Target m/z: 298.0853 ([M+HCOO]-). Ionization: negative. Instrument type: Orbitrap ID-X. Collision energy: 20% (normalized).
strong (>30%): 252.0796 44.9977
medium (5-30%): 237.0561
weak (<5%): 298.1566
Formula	C13H16ClNO2
Fragments	252.0796 C13H15ClNO2-, 237.0561 C12H12ClNO2-
Smiles	COc1ccc(NC(=O)C2CC2(C)C)cc1Cl
